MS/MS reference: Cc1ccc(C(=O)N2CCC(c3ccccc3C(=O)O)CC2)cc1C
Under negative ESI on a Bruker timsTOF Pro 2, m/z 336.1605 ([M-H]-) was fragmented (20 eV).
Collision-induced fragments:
105.0715 = 0.036 = C8H9- | 148.0763 = 0.037 = C9H10NO- | 158.0979 = 0.049 = C11H12N- |
160.1134 = 0.041 = C11H14N- | 172.0770 = 0.030 = C11H10NO- | 174.0924 = 0.054 = C11H12NO- |
186.0923 = 0.071 = C12H12NO- | 290.1553 = 0.285 = C20H20NO- | 292.1710 = 0.709 = C20H22NO- |
336.1606 = 1.000 = C21H22NO3-
Ion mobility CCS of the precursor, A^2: 191.6
